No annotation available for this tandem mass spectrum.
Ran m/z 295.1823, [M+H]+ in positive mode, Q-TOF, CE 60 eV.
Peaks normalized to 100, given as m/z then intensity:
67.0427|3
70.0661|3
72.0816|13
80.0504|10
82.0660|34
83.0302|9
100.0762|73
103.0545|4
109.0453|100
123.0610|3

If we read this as [M+H]+, the neutral should be 295.1823 - 1.0073 = 294.1750 Da.
Accurate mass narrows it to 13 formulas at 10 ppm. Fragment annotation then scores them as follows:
C9H23FN8S -0.1 ppm, 58%
C16H23FN2O2 +2.3 ppm, 100%
C16H26N2OS -5.3 ppm, 96%
C11H26N4O3S +8.4 ppm, 91%
Taking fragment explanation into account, C16H23FN2O2 ranks highest (+2.3 ppm; RDBE 6).
Annotated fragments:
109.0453 C7H6F+, loss of C9H18N2O2; fluorobenzyl
103.0545 C8H7+, loss of C8H17FN2O2
100.0762 C5H10NO+, loss of C11H14FNO
82.0660 C5H8N+, loss of C11H16FNO2
72.0816 C4H10N+, loss of C12H14FNO2
Pieces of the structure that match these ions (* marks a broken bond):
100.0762 *C1NCCOC1C
72.0816 *NCC(*)(C)C
The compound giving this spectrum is (2R,3S)-N-[2-(2-fluorophenyl)-2-methylpropyl]-2-methylmorpholine-3-carboxamide, C16H23FN2O2, SMILES CC1OCCNC1C(=O)NCC(C)(C)c1ccccc1F.
Note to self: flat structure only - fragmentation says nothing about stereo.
